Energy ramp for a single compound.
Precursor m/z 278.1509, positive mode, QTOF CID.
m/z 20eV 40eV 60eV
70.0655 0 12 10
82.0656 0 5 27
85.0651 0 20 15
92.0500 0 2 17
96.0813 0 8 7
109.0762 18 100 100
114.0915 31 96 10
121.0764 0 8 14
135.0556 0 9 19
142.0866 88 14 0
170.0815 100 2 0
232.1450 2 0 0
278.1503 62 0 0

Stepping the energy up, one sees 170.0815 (C8H12NO3+) lose its lead to 109.0762 (C6H9N2+).
adduct	[M+H]+
formula	C14H19N3O3
smiles	Cc1ccc(NC(=O)CN2CCCCC(O)C2=O)cn1
